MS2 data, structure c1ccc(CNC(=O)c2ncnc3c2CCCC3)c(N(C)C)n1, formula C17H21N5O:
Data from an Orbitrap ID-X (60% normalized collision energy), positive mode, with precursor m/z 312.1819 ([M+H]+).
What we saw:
strong (>30%): 135.0912 110.0596
medium (5-30%): 133.0756 123.0912 108.0803 92.0491 79.0538 65.0382
weak (<5%): 120.0678 118.0647 106.0647 94.0647 91.0538
